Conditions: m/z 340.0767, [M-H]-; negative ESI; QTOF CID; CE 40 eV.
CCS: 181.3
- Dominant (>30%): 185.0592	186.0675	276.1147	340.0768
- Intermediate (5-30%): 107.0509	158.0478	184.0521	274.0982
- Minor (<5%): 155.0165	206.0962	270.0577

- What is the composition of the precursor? C17H14N3O3S-
- Interpret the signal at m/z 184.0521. C10H6N3O-
- What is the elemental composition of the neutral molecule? C17H15N3O3S
- SMILES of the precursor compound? c1ccc(S(=O)(=O)Nc2cccc(-c3ccc(=O)[nH]n3)c2)cc1C
- Which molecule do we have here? 3-methyl-N-[3-(6-oxo-1,6-dihydropyridazin-3-yl)phenyl]benzene-1-sulfonamide
